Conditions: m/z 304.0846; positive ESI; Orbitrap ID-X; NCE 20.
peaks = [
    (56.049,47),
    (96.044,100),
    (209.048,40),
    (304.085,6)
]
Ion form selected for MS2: [M+H]+. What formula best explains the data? C15H14ClN3O2. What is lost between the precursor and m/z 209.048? C5H5NO. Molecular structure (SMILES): O=C(Nc1ccccc1Cl)N1CC(Oc2ccncc2)C1.
